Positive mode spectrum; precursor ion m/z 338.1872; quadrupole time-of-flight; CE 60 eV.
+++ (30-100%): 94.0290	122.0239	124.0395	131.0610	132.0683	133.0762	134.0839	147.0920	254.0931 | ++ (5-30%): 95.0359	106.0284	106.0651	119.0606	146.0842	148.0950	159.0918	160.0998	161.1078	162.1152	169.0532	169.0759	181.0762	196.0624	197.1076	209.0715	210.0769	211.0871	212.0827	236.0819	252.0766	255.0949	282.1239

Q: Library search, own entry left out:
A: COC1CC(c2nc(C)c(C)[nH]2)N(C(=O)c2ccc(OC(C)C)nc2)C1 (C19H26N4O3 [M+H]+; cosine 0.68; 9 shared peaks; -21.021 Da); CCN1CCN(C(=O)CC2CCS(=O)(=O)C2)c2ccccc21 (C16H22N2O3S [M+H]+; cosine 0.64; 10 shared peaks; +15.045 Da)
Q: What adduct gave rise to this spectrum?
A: [M+H]+
Q: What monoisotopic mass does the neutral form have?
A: 337.1790
Q: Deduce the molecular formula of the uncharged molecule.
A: C20H23N3O2
Q: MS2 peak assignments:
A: 147.0920 C9H11N2+; 131.0610 C8H7N2+; 122.0239 C6H4NO2+
Q: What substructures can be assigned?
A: amide; aniline nitrogen; benzene ring; pyridine
Q: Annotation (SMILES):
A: CCN1CCN(C(=O)c2ccc(OCC3CC3)nc2)c2ccccc21
Q: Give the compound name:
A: 1-[6-(cyclopropylmethoxy)pyridine-3-carbonyl]-4-ethyl-1,2,3,4-tetrahydroquinoxaline
